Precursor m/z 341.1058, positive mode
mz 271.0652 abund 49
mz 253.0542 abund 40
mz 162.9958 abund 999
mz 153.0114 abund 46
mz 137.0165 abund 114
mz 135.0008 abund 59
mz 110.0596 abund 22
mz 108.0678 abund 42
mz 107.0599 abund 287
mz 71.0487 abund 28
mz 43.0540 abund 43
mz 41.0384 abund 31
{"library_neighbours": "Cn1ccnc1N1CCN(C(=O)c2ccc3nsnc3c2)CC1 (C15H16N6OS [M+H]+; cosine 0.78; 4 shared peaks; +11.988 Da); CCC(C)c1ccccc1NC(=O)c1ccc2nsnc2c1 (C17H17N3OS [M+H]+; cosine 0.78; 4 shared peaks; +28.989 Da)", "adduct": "[M+H]+", "formula": "C17H16N4O2S", "name": "N-[4-(butanoylamino)phenyl]-2,1,3-benzothiadiazole-5-carboxamide", "smiles": "CCCC(=O)Nc1ccc(NC(=O)c2ccc3nsnc3c2)cc1", "instrument": "Orbitrap ID-X", "collision_energy": "NCE 60%"}
